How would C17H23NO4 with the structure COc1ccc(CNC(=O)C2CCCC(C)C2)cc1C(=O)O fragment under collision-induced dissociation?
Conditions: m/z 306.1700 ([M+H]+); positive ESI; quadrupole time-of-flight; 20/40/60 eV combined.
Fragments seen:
165.055;100%
133.029;50%
288.160;35%
105.034;14%
77.040;11%
97.102;5%
135.045;4%
164.071;3%
CCS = 179.2
